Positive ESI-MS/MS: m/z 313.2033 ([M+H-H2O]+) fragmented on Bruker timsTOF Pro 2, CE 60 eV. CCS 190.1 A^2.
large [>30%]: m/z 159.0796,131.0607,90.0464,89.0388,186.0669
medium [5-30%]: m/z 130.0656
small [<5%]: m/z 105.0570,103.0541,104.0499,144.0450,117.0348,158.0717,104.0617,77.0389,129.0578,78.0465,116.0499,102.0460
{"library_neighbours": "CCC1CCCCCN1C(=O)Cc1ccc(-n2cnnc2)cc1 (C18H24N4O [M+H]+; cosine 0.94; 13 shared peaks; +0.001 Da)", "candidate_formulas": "C16H31N2O3P (-1.9 ppm), C10H28ClFN8O (+2.2 ppm), C18H26N4O2 (+3.1 ppm), C15H30ClF3N2 (+4.9 ppm); 19 CHNOPSFCl formulas within 10 ppm", "formula": "C18H26N4O2", "fragments": "186.0669 C10H8N3O+; 159.0796 C11H11O+; 131.0607 C8H7N2+; 130.0656 C9H8N+; 105.0570 C7H7N+; 103.0541 C8H7+; 90.0464 C7H6+; 89.0388 C7H5+", "groups": "amide, tertiary amine, urea, benzene ring, piperidine", "smiles": "CC1CCCCN1Cc1ccccc1CNC(=O)C1CNC(=O)N1"}
